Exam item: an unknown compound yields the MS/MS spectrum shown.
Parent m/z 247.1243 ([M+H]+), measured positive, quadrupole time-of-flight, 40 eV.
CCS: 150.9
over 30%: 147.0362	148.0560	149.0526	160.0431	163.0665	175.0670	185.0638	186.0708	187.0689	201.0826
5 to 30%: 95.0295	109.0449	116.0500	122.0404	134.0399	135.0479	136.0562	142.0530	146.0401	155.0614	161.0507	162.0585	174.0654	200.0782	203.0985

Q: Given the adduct [M+H]+, what is the neutral mass? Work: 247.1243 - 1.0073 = 246.1170 Da.
Candidates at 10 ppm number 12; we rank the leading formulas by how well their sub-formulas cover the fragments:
C14H15FN2O +0.7 ppm, 88%
C7H12F2N8 +7.0 ppm, 88%
C9H18N4O2S +8.0 ppm, 78%
C13H20ClFO -6.7 ppm, 37%
While C14H15FN2O and C7H12F2N8 explain an equal share of the peaks, the assignment goes to C14H15FN2O (+0.7 ppm, RDBE 8).
Breaking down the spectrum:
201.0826 C12H10FN2+, loss of C2H6O
186.0708 C12H9FN+, loss of C2H7NO
185.0638 C12H8FN+, loss of C2H8NO
175.0670 C10H8FN2+, loss of C4H8O
163.0665 C9H8FN2+, loss of C5H8O
160.0431 C9H5FN2+, loss of C5H11O
149.0526 C8H6FN2+, loss of C6H10O
148.0560 C9H7FN+, loss of C5H9NO
147.0362 C8H4FN2+, loss of C6H12O
Which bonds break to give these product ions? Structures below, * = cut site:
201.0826 *N(CC1(*)CCC1)c1cccc(F)c1C#N
175.0670 *CCN(C*)c1cccc(F)c1C#N
The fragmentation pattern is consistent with N#Cc1c(F)cccc1N1CCOC2(CCC2)C1, formula C14H15FN2O.
